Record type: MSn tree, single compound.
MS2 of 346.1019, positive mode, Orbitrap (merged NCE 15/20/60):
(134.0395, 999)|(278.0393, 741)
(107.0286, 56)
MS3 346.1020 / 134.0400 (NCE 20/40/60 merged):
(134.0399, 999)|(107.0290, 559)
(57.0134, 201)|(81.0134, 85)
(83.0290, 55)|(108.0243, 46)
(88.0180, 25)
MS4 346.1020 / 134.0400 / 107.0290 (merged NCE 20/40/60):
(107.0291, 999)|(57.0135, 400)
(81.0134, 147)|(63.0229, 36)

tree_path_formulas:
C17H17FN3O2S+, minus C9H12N2O2S gives C8H5FN+, minus CHN gives C7H4F+
1. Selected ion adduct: [M+H]+
2. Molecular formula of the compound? C17H16FN3O2S
3. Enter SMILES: N#Cc1ccc(F)c(CSc2nc(O)cc(=O)n2C2CCCC2)c1
